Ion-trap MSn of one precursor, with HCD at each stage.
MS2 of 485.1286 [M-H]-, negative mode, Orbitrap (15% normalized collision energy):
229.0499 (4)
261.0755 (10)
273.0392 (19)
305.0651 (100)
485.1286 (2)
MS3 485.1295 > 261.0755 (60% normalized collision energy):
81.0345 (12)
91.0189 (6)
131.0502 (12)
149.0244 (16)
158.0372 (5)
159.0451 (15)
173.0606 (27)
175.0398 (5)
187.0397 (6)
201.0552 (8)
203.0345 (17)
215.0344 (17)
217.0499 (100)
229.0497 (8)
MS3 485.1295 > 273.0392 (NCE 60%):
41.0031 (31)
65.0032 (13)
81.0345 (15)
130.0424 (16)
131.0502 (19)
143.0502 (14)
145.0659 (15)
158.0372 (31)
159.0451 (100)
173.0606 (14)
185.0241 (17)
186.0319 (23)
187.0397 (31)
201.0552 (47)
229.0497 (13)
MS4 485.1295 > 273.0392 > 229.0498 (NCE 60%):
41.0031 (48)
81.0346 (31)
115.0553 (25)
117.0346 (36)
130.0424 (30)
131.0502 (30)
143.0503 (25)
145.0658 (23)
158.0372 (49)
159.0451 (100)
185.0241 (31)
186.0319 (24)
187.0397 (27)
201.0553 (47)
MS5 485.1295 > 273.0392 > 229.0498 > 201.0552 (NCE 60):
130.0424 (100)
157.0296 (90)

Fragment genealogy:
C21H25O13- -(C7H12O8)-> C14H13O5-
C21H25O13- -(C7H16O7)-> C14H9O6- -(CO2)-> C13H9O4- -(CO)-> C12H9O3-
FORMULA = C21H26O13
SMILES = COC1CC(OC(O)C(O)C(O)C(O)C(O)CO)c2c(cc3cc(C)oc(=O)c3c2O)OC1=O
